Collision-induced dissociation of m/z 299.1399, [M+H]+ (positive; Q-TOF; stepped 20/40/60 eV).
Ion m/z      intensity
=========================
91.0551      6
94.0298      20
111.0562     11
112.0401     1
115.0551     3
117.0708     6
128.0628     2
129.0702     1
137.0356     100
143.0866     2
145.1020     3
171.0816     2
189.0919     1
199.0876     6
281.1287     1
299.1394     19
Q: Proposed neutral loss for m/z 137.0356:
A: C11H14O
Q: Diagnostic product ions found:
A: 91.0551 = benzyl/tropylium
Q: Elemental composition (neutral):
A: C17H18N2O3
Q: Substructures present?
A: amide, phenol, benzene ring, pyridine
Q: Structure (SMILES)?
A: O=C(Nc1ncccc1O)C1CCCOC1c1ccccc1
